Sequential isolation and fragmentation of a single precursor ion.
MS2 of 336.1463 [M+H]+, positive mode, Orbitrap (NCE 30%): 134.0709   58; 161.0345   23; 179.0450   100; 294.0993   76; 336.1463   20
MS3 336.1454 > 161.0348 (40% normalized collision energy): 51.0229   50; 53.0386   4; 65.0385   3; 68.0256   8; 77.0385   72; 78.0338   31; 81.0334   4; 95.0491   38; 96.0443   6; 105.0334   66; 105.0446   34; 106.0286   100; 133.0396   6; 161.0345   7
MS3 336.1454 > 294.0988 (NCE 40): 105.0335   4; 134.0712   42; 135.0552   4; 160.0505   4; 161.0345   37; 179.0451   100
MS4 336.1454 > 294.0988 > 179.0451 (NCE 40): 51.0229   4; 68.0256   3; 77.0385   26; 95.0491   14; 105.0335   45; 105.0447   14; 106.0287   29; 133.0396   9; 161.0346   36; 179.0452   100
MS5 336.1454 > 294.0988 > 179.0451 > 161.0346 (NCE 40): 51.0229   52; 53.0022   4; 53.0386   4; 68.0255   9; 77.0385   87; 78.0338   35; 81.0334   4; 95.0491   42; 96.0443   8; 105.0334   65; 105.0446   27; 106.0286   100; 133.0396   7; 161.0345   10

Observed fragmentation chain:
C18H18N5O2+ -(C10H13N3)-> C8H5N2O2+
C18H18N5O2+ -(C3H6)-> C15H12N5O2+
1. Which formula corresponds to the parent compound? C18H17N5O2
2. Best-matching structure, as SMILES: CC(C)n1ncc2ccc(NC(=O)c3cc(-c4ccco4)[nH]n3)cc21
